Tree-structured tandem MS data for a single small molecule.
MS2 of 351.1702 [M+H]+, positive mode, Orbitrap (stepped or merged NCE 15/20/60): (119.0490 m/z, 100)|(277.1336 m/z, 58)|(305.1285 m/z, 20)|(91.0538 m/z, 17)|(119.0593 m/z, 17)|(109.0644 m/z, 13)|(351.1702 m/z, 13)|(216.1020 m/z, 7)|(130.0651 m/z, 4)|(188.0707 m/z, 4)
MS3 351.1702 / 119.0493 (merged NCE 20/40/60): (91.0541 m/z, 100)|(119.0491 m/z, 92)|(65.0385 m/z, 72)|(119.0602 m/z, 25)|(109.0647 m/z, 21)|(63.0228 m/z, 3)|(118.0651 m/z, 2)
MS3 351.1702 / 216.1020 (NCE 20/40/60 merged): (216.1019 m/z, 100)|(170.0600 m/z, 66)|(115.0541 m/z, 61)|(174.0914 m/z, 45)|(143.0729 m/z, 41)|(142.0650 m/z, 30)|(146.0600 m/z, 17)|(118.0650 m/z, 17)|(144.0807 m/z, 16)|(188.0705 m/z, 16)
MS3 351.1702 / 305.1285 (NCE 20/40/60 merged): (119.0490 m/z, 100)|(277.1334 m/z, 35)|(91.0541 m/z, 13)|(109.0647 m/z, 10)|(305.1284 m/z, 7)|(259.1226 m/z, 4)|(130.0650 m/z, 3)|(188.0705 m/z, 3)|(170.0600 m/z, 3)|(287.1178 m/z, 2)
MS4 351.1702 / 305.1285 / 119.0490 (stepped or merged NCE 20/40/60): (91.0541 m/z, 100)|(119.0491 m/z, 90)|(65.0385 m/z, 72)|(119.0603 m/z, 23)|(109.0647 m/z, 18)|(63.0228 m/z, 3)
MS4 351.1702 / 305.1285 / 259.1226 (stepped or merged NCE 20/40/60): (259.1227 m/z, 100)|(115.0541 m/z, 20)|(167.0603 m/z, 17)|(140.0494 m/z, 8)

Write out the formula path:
C21H23N2O3+, minus C13H16N2O2 gives C8H7O+
C21H23N2O3+, minus C8H9NO gives C13H14NO2+
C21H23N2O3+, minus C2H6O gives C19H17N2O2+, minus C11H10N2O gives C8H7O+
C21H23N2O3+, minus C2H6O gives C19H17N2O2+, minus CH2O2 gives C18H15N2+
FORMULA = C21H22N2O3
SMILES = CCOC(=O)C(Cc1c[nH]c2ccccc12)NC(=O)c1ccc(C)cc1
